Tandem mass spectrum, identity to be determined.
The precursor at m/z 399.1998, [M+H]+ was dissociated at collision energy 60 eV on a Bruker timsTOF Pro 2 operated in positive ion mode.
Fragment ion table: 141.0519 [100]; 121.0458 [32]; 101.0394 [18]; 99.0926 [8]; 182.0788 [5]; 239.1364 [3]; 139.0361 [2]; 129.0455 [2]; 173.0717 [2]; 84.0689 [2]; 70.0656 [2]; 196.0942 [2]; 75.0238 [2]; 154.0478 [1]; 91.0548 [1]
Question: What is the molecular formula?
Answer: C22H24F2N4O
Question: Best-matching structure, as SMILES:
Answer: CC(c1ccc(F)cc1F)N1CCN(CCc2nc3ccccc3c(=O)[nH]2)CC1
